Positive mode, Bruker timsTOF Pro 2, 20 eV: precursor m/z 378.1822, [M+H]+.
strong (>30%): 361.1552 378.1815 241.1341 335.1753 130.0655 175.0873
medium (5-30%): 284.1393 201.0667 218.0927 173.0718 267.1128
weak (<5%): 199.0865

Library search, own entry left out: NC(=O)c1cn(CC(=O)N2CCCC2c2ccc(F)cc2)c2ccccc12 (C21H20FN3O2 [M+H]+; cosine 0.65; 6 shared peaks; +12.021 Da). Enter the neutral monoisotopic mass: 377.1739. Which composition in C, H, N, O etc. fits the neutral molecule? C22H23N3O3. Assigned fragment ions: 361.1552 C22H21N2O3+, 335.1753 C21H23N2O2+, 241.1341 C15H17N2O+. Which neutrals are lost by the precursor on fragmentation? H3N (ammonia) to 361.1552, CHNO (isocyanic acid) to 335.1753. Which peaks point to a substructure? 130.0655 = indolylmethyl (quinolinium). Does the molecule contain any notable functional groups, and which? amide, benzene ring, indole. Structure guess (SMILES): c1(C(N)=O)cn(CC(=O)NC2CC(COc3ccccc3)C2)c2ccccc12. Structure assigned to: 1-({[(1s,3s)-3-(phenoxymethyl)cyclobutyl]carbamoyl}methyl)-1H-indole-3-carboxamide.
